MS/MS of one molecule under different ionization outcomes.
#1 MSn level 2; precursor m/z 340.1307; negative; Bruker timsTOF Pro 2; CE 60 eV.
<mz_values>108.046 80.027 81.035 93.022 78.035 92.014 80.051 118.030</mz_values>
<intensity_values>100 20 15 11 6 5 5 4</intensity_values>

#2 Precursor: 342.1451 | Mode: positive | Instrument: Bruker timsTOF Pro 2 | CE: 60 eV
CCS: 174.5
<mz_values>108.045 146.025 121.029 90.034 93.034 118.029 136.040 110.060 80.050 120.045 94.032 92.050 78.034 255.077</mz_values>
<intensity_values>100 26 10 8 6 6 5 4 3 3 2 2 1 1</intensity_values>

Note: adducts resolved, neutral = 341.1380 from 340.1307 as [M-H]-; 341.1378 from 342.1451 as [M+H]+.
{"formula": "C18H19N3O4", "fragments": "from the [M+H]+ precursor, 146.025 C8H4NO2+, 121.029 C7H5O2+, 108.045 C6H6NO+, 93.034 C6H5O+, 90.034 C6H4N+", "smiles": "Cn1c(C(=O)Nc2ccc(C(=O)N3CCOCC3)cc2)cccc1=O"}
